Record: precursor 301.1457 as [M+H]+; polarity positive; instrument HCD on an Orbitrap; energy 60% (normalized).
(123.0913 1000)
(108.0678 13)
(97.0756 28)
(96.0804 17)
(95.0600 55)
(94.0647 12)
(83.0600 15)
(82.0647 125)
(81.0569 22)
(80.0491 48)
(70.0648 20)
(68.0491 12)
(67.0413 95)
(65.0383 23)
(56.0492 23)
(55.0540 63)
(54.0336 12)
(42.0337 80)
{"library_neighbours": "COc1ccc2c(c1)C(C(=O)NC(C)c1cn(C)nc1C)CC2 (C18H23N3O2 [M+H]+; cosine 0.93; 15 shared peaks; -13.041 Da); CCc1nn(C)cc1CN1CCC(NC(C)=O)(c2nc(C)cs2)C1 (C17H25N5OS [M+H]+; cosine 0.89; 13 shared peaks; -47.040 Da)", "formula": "C16H17FN4O", "groups": "benzene ring, pyrazole, aryl fluoride", "smiles": "Cc1cc(C)n(C(C)c2nc(-c3ccc(F)c(C)c3)no2)n1"}
